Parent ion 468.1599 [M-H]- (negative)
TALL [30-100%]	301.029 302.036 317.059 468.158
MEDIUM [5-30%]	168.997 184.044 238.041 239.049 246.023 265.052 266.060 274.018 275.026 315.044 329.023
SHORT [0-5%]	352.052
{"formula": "C24H25ClFN5O2", "rdbe": "14", "smiles": "COc1cc2ncnc(Nc3ccc(F)c(Cl)c3)c2cc1NC(=O)C=CCN1CCCCC1", "name": "Dacomitinib", "instrument": "Orbitrap ID-X, MSn scans merged into one pseudo-MS2", "collision_energy": "merged NCE 20/30/40/60"}
